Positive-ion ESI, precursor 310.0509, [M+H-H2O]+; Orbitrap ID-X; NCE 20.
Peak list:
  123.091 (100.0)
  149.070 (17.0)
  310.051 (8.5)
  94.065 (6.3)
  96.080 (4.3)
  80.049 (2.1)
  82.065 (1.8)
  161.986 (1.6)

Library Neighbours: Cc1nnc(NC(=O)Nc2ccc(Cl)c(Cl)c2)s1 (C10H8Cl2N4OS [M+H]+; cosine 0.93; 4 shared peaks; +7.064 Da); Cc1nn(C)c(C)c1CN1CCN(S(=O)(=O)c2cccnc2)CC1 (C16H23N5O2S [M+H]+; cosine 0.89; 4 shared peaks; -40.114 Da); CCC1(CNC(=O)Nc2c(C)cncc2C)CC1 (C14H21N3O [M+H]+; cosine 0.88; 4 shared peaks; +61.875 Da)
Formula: C14H15Cl2N3O2
Fragments: 149.070 C8H9N2O+, 123.091 C7H11N2+, 96.080 C6H10N+, 94.065 C6H8N+
Smiles: Cn1cccc1C(O)CNC(=O)Nc1ccc(Cl)c(Cl)c1
